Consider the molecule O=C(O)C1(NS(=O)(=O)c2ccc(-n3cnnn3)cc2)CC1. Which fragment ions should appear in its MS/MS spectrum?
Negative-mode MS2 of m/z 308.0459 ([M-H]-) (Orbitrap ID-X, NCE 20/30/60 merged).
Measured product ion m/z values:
STRONG, > 30 %: [117.046,181.008,209.014 [C7H5N4O2S-],308.046 [C11H10N5O4S-]]
MEDIUM, 5–30 %: [63.962 [O2S-],79.957 [O3S-],80.965,98.025 [C4H4NO2-],116.038,132.033,133.992 [C3H4NO3S-]]
WEAK, ≤ 5 %: [153.997 [C6H4NO2S-]]
